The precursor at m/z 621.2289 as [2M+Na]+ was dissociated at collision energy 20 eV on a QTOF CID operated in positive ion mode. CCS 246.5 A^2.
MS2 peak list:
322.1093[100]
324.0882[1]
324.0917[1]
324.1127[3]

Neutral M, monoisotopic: 299.1191. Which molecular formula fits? C14H21NO4S. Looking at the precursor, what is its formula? C28H42N2NaO8S2+.
